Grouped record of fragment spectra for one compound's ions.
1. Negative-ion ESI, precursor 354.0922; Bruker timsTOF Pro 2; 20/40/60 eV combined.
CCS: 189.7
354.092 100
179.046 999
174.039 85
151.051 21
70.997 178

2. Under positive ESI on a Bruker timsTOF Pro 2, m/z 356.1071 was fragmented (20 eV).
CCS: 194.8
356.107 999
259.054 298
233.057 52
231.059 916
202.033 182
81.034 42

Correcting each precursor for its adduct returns 355.0995 from 354.0922 as [M-H]-; 355.0998 from 356.1071 as [M+H]+.
- Elemental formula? C18H17N3O3S
- Can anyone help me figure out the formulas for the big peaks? from the [M-H]- precursor, 179.046 C8H7N2O3-, 174.039 C10H8NS-
- Resolved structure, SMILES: Cc1nc(-c2ccccc2)sc1C(=O)NCC(=O)NCc1ccco1
